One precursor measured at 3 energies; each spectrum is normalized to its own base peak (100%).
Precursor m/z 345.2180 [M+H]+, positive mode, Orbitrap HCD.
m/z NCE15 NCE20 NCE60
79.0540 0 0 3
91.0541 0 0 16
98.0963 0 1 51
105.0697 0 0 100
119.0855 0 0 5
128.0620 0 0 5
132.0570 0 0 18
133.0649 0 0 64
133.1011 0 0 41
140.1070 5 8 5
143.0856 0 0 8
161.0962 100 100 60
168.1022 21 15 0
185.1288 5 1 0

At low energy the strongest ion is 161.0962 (C11H13O+), but at high energy 105.0697 (C8H9+) outgrows it.
{"fragments": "168.1022 C9H14NO2+, 161.0962 C11H13O+, 133.1011 C10H13+, 133.0649 C9H9O+, 132.0570 C9H8O+, 105.0697 C8H9+, 98.0963 C6H12N+, 91.0541 C7H7+", "formula": "C20H28N2O3", "smiles": "CCc1cccc2c1OCCC2NC(=O)C1(NC(C)=O)CCCCC1", "name": "1-acetamido-N-(8-ethyl-3,4-dihydro-2H-1-benzopyran-4-yl)cyclohexane-1-carboxamide"}
